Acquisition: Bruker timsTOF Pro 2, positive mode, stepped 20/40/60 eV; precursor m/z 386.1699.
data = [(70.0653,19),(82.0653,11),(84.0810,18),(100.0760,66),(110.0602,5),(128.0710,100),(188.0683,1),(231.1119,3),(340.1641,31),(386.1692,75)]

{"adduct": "[M+H]+", "formula": "C18H22F3N3O3", "smiles": "O=C(O)C1CCCN1CC(=O)N1CCN(c2cccc(C(F)(F)F)c2)CC1"}
